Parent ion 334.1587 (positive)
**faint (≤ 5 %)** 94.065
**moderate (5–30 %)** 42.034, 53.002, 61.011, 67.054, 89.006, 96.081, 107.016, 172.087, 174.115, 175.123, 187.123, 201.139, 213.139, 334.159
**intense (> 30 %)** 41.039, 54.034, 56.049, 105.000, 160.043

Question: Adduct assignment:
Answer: [M+H]+
Question: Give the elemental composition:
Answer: C17H23N3O2S
Question: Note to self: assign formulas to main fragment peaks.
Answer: 160.043 C6H10NO2S+; 105.000 C3H5O2S+; 54.034 C3H4N+
Question: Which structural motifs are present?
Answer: sulfonamide, benzene ring, imidazole
Question: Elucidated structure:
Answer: CC(C)(C)c1nc2ccccc2n1C1CN(S(=O)(=O)C2CC2)C1
Question: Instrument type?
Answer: Orbitrap ID-X
Question: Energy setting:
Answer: NCE 45
